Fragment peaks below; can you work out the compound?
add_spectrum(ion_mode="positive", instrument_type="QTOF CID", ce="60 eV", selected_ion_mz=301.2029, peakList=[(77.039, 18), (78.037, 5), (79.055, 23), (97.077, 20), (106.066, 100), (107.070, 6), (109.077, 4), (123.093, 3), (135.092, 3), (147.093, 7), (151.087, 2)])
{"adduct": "[M+H]+", "neutral_mass": "300.1950", "precursor_ion": "C17H25N4O+", "fragments": "147.093 C9H11N2+, 109.077 C6H9N2+, 106.066 C7H8N+, 97.077 C5H9N2+, 77.039 C6H5+", "formula": "C17H24N4O", "rdbe": "8", "groups": "methoxy, tertiary amine, pyridine, pyrrolidine, imidazole", "smiles": "COC1CC(c2nc(C)c(C)[nH]2)N(Cc2cccnc2C)C1"}
